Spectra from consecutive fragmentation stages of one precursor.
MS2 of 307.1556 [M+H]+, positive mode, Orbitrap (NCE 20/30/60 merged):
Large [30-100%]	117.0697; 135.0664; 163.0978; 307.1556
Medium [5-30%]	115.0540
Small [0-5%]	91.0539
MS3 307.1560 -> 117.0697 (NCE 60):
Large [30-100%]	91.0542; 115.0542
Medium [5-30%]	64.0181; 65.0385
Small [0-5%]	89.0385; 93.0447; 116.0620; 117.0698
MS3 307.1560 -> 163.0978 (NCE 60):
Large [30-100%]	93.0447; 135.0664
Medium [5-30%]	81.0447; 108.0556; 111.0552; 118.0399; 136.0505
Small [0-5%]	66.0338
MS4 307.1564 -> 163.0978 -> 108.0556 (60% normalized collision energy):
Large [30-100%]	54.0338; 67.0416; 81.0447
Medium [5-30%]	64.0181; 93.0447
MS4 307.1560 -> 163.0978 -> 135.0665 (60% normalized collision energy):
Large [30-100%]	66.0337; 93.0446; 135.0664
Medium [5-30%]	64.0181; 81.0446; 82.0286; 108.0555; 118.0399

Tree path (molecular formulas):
C18H19N4O+ -(C9H10N4O)-> C9H9+
C18H19N4O+ -(C10H8O)-> C8H11N4+ -(C3H5N)-> C5H6N3+
C18H19N4O+ -(C10H8O)-> C8H11N4+ -(C2H4)-> C6H7N4+
FORMULA	C18H18N4O
SMILES	CCn1c(NC(=O)C2Cc3ccccc3C2)nc2cccnc21
